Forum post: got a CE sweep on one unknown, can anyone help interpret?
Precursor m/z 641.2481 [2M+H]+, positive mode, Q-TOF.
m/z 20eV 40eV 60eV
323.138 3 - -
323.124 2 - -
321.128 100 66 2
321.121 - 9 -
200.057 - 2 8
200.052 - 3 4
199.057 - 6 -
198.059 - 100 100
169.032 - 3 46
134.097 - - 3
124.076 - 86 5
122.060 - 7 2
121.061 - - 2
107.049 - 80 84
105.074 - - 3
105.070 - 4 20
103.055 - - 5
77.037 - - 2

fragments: 198.059 C9H12NO2S+, 169.032 C8H9O2S+, 124.076 C7H10NO+, 107.049 C7H7O+, 105.070 C8H9+
formula: C16H20N2O3S
smiles: CNS(=O)(=O)c1cccc(C(C)NCc2cccc(O)c2)c1
